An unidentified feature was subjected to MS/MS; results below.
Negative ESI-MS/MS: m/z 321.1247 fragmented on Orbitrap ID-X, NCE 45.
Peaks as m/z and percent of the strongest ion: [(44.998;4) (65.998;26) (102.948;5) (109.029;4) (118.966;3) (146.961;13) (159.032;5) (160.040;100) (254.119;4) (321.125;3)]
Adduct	[M-H]-
Formula	C19H18N2O3
Smiles	N#CC(=Cc1ccc(O)c(O)c1)C(=O)NCCCc1ccccc1
Name	TYRPHOSTIN AG 555
